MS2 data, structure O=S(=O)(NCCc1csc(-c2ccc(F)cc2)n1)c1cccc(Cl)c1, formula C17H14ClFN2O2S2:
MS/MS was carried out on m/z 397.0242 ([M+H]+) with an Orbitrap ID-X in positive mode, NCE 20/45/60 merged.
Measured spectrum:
397.0243  100.0 [C17H15ClFN2O2S2+]
206.0434  85.2 [C11H9FNS+]
85.0104  48.3
194.0433  21.2 [C10H9FNS+]
193.0355  16.6
139.0052  12.7
174.9614  12.6 [C6H4ClO2S+]
192.0276  11.6 [C10H7FNS+]
44.9792  11.4
129.0099  11.3
122.0398  7.2
220.0465  5.3
70.9947  5.0
219.0387  4.6 [C11H8FN2S+]
203.9881  2.3 [C7H7ClNO2S+]
